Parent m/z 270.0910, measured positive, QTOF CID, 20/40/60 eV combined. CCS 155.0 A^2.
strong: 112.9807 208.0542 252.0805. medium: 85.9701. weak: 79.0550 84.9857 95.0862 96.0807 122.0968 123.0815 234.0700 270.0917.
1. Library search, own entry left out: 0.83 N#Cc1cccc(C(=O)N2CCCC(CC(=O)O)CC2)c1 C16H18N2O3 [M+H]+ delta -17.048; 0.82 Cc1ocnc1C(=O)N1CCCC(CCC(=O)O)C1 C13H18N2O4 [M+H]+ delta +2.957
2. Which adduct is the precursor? [M+H]+
3. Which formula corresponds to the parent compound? C11H15N3O3S
4. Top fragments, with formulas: 252.0805 C11H14N3O2S+, 208.0542 C9H10N3OS+, 112.9807 C3HN2OS+
5. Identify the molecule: 3-[1-(1,2,5-thiadiazole-3-carbonyl)piperidin-3-yl]propanoic acid
6. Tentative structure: s1ncc(C(=O)N2CCCC(CCC(=O)O)C2)n1
